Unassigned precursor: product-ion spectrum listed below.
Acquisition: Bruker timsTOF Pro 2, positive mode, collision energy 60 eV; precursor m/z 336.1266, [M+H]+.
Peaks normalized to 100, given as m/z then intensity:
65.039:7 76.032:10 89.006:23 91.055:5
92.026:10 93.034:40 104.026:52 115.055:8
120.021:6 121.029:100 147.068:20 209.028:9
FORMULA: C17H21NO4S
GROUPS: amide; sulfone; benzene ring
SMILES: O=C(c1ccc(S(=O)(=O)C2CC2)cc1)N1CCOCC2(CC2)C1
